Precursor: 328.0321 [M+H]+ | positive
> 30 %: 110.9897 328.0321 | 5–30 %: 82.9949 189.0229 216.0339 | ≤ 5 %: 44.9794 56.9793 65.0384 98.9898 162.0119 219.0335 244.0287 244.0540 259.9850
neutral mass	327.0249
candidate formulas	C14H9N5OS2 (-0.1 ppm), C11H13ClF2NO4P (+2.9 ppm), C7H15F2NO7S2 (-3.0 ppm), C10H9ClF3N3O4 (+4.5 ppm); 44 CHNOPSFCl formulas within 5 ppm
formula	C14H9N5OS2
precursor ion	C14H10N5OS2+
fragments	216.0339 C9H6N5S+, 110.9897 C5H3OS+, 82.9949 C4H3S+
groups	amide, benzene ring, thiophene
smiles	O=C(Nc1ccc(-c2nn3cnnc3s2)cc1)c1cccs1
instrument	Orbitrap ID-X, MSn scans merged into one pseudo-MS2
collision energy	NCE 20/40/45/60 merged
